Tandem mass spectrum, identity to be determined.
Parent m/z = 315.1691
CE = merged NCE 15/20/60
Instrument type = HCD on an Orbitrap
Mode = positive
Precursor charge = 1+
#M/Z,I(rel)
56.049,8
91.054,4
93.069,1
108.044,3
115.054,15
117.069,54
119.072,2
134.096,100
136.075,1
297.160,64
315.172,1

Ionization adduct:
[M+H]+
Uncharged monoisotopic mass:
314.1630
Deduce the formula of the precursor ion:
C18H23N2O3+
Assigned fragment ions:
297.160 C18H21N2O2+; 134.096 C9H12N+; 117.069 C9H9+; 115.054 C9H7+; 56.049 C3H6N+
Propose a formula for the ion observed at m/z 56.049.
C3H6N+
Which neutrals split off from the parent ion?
H2O (water) to 297.160
Identify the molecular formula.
C18H22N2O3
In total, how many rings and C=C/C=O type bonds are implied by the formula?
9
Detected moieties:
alcohol; urea; benzene ring
Structure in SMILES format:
CCOc1ccc(NC(=O)NCC(C)(O)c2ccccc2)cc1
